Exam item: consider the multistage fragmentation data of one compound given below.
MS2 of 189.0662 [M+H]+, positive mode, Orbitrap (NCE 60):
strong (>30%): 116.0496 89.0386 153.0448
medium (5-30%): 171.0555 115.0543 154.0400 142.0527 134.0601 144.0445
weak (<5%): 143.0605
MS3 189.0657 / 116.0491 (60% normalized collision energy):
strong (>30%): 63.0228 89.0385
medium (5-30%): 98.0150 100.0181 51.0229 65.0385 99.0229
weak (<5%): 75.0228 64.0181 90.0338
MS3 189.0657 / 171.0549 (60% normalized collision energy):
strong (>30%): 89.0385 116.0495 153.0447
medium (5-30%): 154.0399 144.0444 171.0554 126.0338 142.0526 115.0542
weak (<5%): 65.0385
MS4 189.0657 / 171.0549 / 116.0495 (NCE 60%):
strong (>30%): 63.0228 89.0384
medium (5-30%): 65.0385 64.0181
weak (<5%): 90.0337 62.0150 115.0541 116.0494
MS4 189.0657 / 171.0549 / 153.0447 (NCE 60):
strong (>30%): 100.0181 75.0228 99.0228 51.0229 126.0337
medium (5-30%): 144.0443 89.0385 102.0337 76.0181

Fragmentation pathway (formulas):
C10H9N2O2+, minus H2O gives C10H7N2O+, minus C2HNO gives C8H6N+
C10H9N2O2+, minus H2O gives C10H7N2O+, minus H2O gives C10H5N2+
Q: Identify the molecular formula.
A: C10H8N2O2
Q: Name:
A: 2-(1H-pyrazol-4-yl)benzoic acid
Q: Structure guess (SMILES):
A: O=C(O)c1ccccc1-c1cn[nH]c1
